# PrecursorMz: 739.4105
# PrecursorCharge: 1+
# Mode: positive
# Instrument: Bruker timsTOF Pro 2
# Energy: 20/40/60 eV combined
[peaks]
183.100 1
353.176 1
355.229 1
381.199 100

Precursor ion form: [2M+Na]+
Write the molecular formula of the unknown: C18H26N6O2
Calculate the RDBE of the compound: 9
